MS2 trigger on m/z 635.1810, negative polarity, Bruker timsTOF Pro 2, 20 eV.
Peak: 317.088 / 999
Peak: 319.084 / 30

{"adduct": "[2M-H]-", "formula": "C14H17ClF2N2O2"}
